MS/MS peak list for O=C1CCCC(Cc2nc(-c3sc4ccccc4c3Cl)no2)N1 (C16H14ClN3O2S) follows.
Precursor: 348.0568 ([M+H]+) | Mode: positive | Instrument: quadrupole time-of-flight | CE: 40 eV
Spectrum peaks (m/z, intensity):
# +++ (30-100%)
98.0607 208.9945
# ++ (5-30%)
181.9836
# + (0-5%)
174.0258 70.0660
